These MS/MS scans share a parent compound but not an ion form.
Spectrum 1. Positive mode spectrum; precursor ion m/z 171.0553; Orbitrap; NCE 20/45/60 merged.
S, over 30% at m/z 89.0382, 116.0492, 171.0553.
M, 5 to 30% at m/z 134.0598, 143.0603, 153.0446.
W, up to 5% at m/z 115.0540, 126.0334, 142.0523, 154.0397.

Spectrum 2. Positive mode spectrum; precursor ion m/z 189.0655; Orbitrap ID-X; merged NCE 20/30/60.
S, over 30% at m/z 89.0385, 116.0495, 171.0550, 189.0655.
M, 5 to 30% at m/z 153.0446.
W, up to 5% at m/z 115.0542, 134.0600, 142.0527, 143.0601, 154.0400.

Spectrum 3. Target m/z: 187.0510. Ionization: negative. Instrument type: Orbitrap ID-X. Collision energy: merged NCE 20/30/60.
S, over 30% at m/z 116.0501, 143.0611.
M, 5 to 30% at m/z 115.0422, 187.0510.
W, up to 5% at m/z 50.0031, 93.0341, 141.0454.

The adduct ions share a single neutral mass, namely 188.0586 from 171.0553 as [M+H-H2O]+; 188.0582 from 189.0655 as [M+H]+; 188.0583 from 187.0510 as [M-H]-.
1. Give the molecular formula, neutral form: C10H8N2O2
2. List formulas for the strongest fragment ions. from the [M-H]- precursor, 143.0611 C9H7N2-
3. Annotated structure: O=C(O)c1ccccc1-c1cn[nH]c1
4. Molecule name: 2-(1H-pyrazol-4-yl)benzoic acid
